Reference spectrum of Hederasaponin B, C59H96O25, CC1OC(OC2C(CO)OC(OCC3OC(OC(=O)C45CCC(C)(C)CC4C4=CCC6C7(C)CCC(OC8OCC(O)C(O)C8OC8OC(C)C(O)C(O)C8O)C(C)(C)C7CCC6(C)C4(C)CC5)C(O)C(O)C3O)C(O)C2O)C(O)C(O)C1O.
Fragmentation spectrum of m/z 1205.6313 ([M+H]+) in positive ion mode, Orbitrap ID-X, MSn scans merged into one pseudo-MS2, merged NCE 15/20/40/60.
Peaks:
71.0491 0.40 C4H7O+
85.0285 0.55 C4H5O2+
129.0553 0.64 C6H9O3+
273.0967 0.61 C12H17O7+
279.1078 0.54 C11H19O8+
293.1231 1.00 C12H21O8+
309.1194 0.70 C12H21O9+
